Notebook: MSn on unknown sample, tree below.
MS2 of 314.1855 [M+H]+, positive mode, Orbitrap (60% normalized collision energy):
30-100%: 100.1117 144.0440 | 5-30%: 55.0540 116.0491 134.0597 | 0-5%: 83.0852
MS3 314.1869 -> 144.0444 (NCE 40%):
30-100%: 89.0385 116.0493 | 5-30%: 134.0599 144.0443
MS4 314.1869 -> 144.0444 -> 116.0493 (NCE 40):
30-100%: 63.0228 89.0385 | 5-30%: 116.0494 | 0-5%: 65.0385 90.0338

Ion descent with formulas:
C18H24N3O2+ -(C9H18N2O)-> C9H6NO+ -(CO)-> C8H6N+
{"formula": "C18H23N3O2", "smiles": "CC(NC(=O)c1cc2ccccn2c1)C(=O)N1CCCCC1C"}
